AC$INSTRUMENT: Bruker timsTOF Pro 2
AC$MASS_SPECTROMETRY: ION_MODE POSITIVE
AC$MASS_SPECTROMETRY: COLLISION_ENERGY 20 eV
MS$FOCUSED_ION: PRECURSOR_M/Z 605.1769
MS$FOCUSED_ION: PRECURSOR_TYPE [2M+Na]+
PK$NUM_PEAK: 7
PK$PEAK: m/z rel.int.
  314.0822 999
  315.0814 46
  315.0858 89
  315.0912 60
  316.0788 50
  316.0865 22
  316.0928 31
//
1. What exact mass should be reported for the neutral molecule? 291.0929
2. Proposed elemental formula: C15H17NO3S
3. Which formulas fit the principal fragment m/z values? 314.0822 C15H17NNaO3S+
